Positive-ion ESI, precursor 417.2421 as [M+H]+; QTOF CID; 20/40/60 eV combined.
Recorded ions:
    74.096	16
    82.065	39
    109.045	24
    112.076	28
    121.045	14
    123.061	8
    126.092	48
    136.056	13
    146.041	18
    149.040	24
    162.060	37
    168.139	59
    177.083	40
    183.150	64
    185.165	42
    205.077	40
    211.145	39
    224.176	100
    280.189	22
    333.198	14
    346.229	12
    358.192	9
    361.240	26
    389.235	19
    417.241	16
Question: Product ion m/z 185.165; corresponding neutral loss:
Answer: C11H9FN4O
Question: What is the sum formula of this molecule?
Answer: C21H29FN6O2
Question: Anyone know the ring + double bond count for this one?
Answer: 10
Question: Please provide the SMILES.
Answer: Cc1nnnn1C(Cc1ccc(F)cc1)C(=O)N1CCC(C(=O)N(C)C(C)C)CC1
